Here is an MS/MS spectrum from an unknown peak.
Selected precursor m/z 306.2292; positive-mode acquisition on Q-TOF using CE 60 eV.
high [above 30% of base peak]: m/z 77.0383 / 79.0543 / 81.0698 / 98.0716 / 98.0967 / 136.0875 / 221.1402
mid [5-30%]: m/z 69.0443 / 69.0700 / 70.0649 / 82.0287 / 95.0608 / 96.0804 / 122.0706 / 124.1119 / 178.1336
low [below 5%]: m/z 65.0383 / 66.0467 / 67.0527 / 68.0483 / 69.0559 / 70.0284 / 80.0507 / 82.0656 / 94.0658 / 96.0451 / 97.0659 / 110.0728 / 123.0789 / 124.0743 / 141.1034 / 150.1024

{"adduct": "[M+H]+", "neutral_mass": "305.2216", "precursor_ion": "C16H28N5O+", "fragments": "221.1402 C11H17N4O+; 98.0716 C4H8N3+; 79.0543 C6H7+", "diagnostic_ions": "69.0700 = prenyl cation", "formula": "C16H27N5O", "rdbe": "6", "groups": "urea, piperidine, prenyl", "smiles": "C1CCN(C(=O)NCC=C(C)C)CC1Cn1nc(C)nc1C"}
